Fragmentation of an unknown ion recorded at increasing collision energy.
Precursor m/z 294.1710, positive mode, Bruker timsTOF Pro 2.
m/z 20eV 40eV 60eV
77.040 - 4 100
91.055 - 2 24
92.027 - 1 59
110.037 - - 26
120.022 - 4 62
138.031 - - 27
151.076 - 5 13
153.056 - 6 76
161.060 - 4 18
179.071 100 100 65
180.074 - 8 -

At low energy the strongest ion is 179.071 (C10H11O3+), but at high energy 77.040 (C6H5+) outgrows it.
Adduct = [M+H]+
Fragments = 179.071 C10H11O3+, 161.060 C10H9O2+, 153.056 C8H9O3+, 151.076 C9H11O2+, 138.031 C7H6O3+, 120.022 C7H4O2+, 110.037 C6H6O2+, 92.027 C6H4O+
Formula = C16H23NO4
Smiles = C(NC1CCCCC1O)c1cc(OC)c2c(c1)OCCO2
